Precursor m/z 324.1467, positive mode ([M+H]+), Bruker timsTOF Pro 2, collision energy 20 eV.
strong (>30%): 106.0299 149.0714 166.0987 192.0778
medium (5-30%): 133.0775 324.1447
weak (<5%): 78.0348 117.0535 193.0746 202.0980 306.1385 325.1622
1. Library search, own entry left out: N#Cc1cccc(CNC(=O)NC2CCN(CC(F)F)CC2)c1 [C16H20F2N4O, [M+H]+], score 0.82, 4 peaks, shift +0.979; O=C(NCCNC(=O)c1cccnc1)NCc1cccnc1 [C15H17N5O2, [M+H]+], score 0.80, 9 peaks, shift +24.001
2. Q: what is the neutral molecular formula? C17H17N5O2
3. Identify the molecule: N-[2-({[(3-cyanophenyl)methyl]carbamoyl}amino)ethyl]pyridine-3-carboxamide
4. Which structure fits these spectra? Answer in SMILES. O=C(NCCNC(=O)NCc1cccc(C#N)c1)c1cccnc1
